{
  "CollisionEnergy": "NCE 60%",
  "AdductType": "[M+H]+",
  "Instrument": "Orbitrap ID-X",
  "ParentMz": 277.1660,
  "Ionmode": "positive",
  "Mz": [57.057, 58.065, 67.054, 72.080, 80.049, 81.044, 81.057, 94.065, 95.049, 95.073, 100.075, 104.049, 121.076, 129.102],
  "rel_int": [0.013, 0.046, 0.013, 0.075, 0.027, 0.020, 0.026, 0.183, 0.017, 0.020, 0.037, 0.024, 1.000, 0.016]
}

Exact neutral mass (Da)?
276.1586
What's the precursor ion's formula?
C14H21N4O2+
Annotated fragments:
121.076 C7H9N2+, 100.075 C5H10NO+, 94.065 C6H8N+, 72.080 C4H10N+, 58.065 C3H8N+
Suggest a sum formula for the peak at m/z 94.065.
C6H8N+
Neutral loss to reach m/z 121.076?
C7H12N2O2
What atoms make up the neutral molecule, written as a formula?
C14H20N4O2
IHD?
7
Present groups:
amide; lactam; piperazine; pyrazole
Molecular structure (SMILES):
CC1CN(C(=O)C2CCCc3[nH]ncc32)CC(=O)N1C
